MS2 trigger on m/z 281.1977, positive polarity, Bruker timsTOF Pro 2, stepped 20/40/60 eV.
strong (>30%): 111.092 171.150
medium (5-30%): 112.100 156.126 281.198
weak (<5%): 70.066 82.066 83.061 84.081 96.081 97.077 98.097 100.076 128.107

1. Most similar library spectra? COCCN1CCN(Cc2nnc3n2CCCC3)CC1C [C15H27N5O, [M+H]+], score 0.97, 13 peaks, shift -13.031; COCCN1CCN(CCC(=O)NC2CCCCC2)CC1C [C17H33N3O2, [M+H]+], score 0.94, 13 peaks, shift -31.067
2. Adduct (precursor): [M+H]+
3. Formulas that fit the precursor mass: C14H24N4O2 (+1.8 ppm), C11H25FN4O3 (-2.3 ppm), C12H29N2O3P (-4.1 ppm), C9H25ClN8 (+4.8 ppm), C13H28O6 (+6.5 ppm); 6 CHNOPSFCl formulas within 10 ppm
4. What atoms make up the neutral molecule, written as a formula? C14H24N4O2
5. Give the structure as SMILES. COCCN1CCN(Cc2nnc(C3CC3)o2)CC1C
